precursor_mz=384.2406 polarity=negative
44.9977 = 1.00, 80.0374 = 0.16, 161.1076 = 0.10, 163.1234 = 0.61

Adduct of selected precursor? [M+HCOO]-. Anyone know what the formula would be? C20H29N5. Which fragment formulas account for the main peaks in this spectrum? 163.1234 C10H15N2-; 80.0374 C4H4N2-. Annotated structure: C1CCCC(C(NCc2ccnc(N3CCCC3)c2)c2ncc[nH]2)C1. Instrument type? Orbitrap ID-X. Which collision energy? 60% (normalized).
